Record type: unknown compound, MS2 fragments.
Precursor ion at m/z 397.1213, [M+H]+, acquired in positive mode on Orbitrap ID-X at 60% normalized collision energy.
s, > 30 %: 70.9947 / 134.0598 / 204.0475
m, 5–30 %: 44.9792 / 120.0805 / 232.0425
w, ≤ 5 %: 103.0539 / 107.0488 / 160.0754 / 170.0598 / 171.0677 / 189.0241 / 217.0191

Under [M+H]+, neutral M equals 397.1213 - 1.0073 = 396.1140 Da.
Candidates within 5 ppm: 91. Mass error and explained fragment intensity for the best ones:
C11H18F2N8O4S +0.1 ppm, 94%
C21H20N2O4S -0.9 ppm, 100%
C12H22FN6O4PS -1.2 ppm, 100%
C16H21ClN6O2S +1.3 ppm, 100%
C15H21N6O3PS +1.7 ppm, 100%
Parsimony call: C21H20N2O4S (-0.9 ppm, RDBE 13) beats C16H21ClN6O2S, which covers the fragments equally but needs more heteroatom kinds.
Fragment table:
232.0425 C12H10NO2S+, loss of C9H11NO2
204.0475 C11H10NOS+, loss of C10H11NO3
160.0754 C10H10NO+, loss of C11H11NO3S
134.0598 C8H8NO+, loss of C13H13NO3S
120.0805 C8H10N+, loss of C13H11NO4S; phenylalanine immonium
107.0488 C7H7O+, loss of C14H14N2O3S
103.0539 C8H7+, loss of C13H14N2O4S
Everything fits O(C)c1ccccc1-c1nc(CC(=O)NC(Cc2ccccc2)C(=O)O)cs1, a C21H20N2O4S molecule.
